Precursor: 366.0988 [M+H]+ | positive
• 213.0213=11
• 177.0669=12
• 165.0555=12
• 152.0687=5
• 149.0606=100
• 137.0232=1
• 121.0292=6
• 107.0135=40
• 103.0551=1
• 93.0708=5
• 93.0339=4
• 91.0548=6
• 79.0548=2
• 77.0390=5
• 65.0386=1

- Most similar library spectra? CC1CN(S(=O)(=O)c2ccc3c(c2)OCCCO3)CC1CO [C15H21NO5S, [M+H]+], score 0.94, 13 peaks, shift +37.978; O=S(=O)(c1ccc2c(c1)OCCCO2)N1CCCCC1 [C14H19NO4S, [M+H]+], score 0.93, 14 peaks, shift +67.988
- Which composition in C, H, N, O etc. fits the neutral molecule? C15H18F3NO4S
- Any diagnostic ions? 77.0390 = phenyl
- What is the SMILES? O=S(=O)(c1ccc2c(c1)OCCCO2)N1CCCC(C(F)(F)F)C1
- Instrument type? Bruker timsTOF Pro 2
- Energy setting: 40 eV
- Collision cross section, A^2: 172.7
